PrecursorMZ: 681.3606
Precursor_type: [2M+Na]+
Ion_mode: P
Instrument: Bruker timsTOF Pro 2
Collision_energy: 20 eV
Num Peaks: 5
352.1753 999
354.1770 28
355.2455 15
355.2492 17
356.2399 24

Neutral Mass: 329.1852
Formula: C17H23N5O2
